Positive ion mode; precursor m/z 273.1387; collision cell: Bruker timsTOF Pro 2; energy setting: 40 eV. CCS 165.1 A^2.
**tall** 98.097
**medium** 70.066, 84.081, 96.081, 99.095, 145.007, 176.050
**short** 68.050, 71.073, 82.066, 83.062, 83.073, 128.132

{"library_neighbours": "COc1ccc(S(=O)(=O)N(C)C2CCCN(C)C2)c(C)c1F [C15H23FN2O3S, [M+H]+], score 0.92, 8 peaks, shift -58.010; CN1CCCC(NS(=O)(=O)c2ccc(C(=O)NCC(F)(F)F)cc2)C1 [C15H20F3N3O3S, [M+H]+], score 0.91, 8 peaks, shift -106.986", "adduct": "[M+H]+", "formula": "C11H20N4O2S", "smiles": "CN1CCCC(N(C)S(=O)(=O)c2cn(C)cn2)C1"}
